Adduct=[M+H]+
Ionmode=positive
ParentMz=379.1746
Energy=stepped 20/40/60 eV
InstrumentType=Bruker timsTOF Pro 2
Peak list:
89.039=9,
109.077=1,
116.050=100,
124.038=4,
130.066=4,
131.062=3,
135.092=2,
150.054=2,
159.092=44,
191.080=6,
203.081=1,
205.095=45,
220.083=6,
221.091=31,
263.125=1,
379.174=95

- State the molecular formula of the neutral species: C19H21F3N4O
- Structure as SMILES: Cc1nn(CC(F)(F)F)c(C)c1C1COCCN1Cc1ccc(C#N)cc1
- Record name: 4-({3-[3,5-dimethyl-1-(2,2,2-trifluoroethyl)-1H-pyrazol-4-yl]morpholin-4-yl}methyl)benzonitrile
